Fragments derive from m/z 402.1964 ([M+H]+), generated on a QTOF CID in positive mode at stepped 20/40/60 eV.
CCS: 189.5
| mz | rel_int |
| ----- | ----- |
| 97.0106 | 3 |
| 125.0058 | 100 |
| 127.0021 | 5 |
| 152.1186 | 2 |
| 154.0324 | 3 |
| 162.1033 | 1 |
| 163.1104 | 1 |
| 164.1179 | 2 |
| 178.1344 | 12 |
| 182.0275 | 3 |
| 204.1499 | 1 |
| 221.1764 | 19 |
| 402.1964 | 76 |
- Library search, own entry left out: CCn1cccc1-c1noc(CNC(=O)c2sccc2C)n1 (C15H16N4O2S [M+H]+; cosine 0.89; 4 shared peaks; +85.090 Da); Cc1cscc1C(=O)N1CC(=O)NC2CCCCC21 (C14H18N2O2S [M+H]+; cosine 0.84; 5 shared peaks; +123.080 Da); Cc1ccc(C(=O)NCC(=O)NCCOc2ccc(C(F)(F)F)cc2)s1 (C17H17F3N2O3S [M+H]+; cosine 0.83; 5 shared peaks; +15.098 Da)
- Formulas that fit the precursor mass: C20H27N5O2S (+1.4 ppm), C18H34Cl2FNO3 (-2.1 ppm), C14H27ClF3N7O (-6.6 ppm), C12H25F6N5O3 (+7.4 ppm), C16H29F2NO8 (+7.5 ppm); 83 CHNOPSFCl formulas within 10 ppm
- Provide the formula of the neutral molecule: C20H27N5O2S
- Name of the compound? 5-methyl-N-(2-{4-[6-methyl-2-(propan-2-yl)pyrimidin-4-yl]piperazin-1-yl}-2-oxoethyl)thiophene-2-carboxamide
- Proposed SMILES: Cc1cc(N2CCN(C(=O)CNC(=O)c3ccc(C)s3)CC2)nc(C(C)C)n1
